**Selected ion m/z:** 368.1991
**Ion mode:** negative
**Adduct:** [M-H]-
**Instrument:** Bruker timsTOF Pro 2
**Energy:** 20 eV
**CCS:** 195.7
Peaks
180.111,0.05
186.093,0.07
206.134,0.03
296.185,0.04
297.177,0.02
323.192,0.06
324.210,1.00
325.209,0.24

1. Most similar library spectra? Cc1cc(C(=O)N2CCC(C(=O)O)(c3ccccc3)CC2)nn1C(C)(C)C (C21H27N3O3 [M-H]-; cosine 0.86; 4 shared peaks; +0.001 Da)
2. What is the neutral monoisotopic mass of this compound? 369.2052
3. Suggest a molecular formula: C21H27N3O3
4. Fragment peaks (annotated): 324.210 C20H26N3O-, 186.093 C12H12NO-
5. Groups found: carboxylic acid, amide, benzene ring, piperidine, pyrazole
6. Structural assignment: CCn1cc(C(=O)N2CCC(C(=O)O)(c3ccccc3)CC2)c(C(C)C)n1
7. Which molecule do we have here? 1-[1-ethyl-3-(propan-2-yl)-1H-pyrazole-4-carbonyl]-4-phenylpiperidine-4-carboxylic acid
